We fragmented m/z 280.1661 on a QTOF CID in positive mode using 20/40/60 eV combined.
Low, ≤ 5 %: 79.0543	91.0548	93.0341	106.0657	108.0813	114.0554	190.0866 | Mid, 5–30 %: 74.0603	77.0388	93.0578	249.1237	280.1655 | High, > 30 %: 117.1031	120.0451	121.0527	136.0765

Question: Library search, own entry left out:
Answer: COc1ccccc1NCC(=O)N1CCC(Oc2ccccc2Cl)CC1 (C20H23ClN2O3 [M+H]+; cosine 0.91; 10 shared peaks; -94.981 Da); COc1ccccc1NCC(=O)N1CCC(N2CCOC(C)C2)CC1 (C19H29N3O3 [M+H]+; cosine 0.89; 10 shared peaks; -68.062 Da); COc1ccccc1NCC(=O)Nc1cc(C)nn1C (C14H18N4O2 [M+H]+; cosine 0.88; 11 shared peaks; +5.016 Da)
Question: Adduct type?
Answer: [M+H]+
Question: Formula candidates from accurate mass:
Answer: C14H21N3O3 (+1.9 ppm), C11H22FN3O4 (-2.2 ppm), C8H22N7O2P (+5.6 ppm); 10 CHNOPSFCl formulas within 10 ppm
Question: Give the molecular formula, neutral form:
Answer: C14H21N3O3
Question: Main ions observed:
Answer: 136.0765 C8H10NO+, 121.0527 C7H7NO+, 120.0451 C7H6NO+, 117.1031 C5H13N2O+, 74.0603 C3H8NO+
Question: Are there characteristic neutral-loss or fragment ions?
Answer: 77.0388 = phenyl
Question: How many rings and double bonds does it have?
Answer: 6
Question: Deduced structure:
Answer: c1cccc(NCC(=O)N(C)CCC(=O)NC)c1OC
